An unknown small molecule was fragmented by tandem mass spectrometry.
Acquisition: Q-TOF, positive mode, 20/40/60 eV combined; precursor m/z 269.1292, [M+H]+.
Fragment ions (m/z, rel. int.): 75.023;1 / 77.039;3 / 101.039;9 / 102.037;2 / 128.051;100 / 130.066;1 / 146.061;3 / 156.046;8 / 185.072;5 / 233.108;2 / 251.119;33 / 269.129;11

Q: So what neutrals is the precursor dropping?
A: H2O (water) to 251.119
Q: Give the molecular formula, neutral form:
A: C16H16N2O2
Q: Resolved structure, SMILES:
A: O=C(c1nccc2ccccc12)N1CC(O)C2(CC2)C1
